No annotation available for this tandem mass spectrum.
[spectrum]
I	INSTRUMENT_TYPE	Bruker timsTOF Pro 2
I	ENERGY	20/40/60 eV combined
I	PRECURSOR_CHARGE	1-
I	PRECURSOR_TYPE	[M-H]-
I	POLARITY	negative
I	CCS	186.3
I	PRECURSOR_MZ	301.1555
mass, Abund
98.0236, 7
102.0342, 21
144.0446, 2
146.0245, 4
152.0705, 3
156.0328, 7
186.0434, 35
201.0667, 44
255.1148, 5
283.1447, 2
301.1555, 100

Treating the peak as [M-H]- leaves a neutral of 301.1555 + 1.0073 = 302.1628 Da.
My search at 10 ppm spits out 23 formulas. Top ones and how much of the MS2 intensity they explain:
C17H22N2O3 -0.9 ppm, 88%
C12H23ClN6O +2.0 ppm, 82%
C10H22N8OS -3.2 ppm, 90%
C10H19FN8O2 +4.2 ppm, 90%
Candidate C17H22N2O3 preferred (-0.9 ppm, RDBE 8); candidates such as C10H22N8OS achieve the same coverage only with more heteroatom kinds.
My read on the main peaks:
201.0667 C11H9N2O2-, loss of C6H12O
186.0434 C10H6N2O2-, loss of C7H15O
156.0328 C9H4N2O-, loss of C8H17O2
102.0342 C7H4N-, loss of C10H17NO3
98.0236 C4H4NO2-, loss of C13H17NO
Substructure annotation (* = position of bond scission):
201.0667 *CC(*)(CO)NC(=O)c1cccc(C#N)c1
186.0434 *C(*)(CO)NC(=O)c1cccc(C#N)c1
102.0342 *c1cccc(C#N)c1
The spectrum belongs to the C17H22N2O3 compound CCOC1CC(CO)(NC(=O)c2cccc(C#N)c2)C1(C)C.
